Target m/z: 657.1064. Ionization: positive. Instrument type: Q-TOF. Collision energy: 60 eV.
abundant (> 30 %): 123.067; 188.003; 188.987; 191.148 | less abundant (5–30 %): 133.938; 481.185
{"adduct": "[2M+H]+", "formula": "C13H14Cl2N4O2", "precursor_ion": "C26H29Cl4N8O4+", "fragments": "188.987 C8H7Cl2O+, 188.003 C8H8Cl2N+, 123.067 C5H7N4+", "rdbe": "8", "groups": "amide; alcohol; benzene ring; aryl chloride", "smiles": "Cc1n[nH]c(CC(=O)NC(CO)c2c(Cl)cccc2Cl)n1"}
